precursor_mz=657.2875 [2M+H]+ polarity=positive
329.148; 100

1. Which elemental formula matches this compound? C16H19F3N2O2
2. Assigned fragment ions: 329.148 C16H20F3N2O2+
3. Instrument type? Bruker timsTOF Pro 2
4. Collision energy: 20 eV
5. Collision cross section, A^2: 239.5
